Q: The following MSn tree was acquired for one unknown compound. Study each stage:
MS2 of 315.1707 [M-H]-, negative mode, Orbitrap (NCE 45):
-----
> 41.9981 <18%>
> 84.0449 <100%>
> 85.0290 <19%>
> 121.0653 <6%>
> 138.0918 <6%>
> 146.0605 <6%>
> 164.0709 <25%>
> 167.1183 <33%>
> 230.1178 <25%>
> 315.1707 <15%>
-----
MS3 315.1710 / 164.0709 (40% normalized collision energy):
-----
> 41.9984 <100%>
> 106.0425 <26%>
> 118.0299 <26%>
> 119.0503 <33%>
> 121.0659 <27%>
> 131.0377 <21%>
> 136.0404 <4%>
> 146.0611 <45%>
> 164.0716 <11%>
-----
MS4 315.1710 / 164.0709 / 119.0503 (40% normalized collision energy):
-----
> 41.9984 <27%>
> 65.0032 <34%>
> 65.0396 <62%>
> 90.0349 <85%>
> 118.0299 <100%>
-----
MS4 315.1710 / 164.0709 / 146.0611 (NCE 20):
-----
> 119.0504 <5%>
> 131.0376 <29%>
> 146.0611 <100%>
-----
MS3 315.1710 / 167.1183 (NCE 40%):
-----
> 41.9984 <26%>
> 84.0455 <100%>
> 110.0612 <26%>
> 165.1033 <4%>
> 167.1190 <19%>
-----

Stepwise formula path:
C18H23N2O3-, minus C9H13NO gives C9H10NO2-, minus CH3NO gives C8H7O-
C18H23N2O3-, minus C9H13NO gives C9H10NO2-, minus H2O gives C9H8NO-
C18H23N2O3-, minus C9H8O2 gives C9H15N2O-
What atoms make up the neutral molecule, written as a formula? C18H24N2O3
Top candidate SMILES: CCc1ccc(O)c(C(=O)N2CCC(NC(=O)C3CC3)CC2)c1
